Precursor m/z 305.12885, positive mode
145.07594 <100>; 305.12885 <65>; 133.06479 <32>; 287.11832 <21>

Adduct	[M+H]+
Candidate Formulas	C12H21F4O2P (+0.1 ppm), C11H18ClFN6O (+0.4 ppm), C19H16N2O2 (+1.3 ppm), C13H22Cl2N4 (-1.9 ppm), C16H20ClF3 (+3.3 ppm); 22 CHNOPSFCl formulas within 5 ppm
Formula	C19H16N2O2
Fragments	287.11832 C19H15N2O+; 145.07594 C9H9N2+; 133.06479 C9H9O+
Smiles	O=C(Cc1ccc2c(c1)CCO2)Nc1cccc2cccnc12
Instrument	Orbitrap ID-X
Collision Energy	NCE 20%
